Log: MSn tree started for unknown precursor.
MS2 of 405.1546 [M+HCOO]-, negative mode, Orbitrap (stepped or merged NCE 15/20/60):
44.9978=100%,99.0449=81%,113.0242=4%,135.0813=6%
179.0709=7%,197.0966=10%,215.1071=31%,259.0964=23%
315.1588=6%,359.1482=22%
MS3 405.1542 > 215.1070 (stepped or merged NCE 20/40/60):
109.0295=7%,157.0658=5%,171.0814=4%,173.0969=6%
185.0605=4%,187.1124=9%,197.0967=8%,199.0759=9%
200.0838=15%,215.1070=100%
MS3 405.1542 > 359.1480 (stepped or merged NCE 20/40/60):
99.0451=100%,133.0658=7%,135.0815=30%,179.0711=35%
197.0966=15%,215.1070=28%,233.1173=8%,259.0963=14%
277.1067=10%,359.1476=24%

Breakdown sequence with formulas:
C21H25O8- -(C7H10O6)-> C14H15O2-
C21H25O8- -(CH2O2)-> C20H23O6-
formula	C20H24O6
class	Lipids and lipid-like molecules > Prenol lipids > Terpene lactones
smiles	C=C1C(=O)OC2C(OC(=O)C(C)=CC)C(C)=CC(=O)C=C(C)CC(O)C12
